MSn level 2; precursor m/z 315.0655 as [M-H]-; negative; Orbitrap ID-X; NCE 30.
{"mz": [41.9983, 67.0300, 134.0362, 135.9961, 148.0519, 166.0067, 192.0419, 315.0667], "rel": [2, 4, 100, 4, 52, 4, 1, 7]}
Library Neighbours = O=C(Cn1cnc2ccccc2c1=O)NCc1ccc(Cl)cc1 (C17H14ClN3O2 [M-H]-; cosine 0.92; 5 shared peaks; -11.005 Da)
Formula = C15H13ClN4O2
Precursor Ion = C15H12ClN4O2-
Fragments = 166.0067 C8H5ClNO-, 148.0519 C7H6N3O-, 134.0362 C6H4N3O-
Smiles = O=C(Cn1ccn2nccc2c1=O)NCc1ccc(Cl)cc1
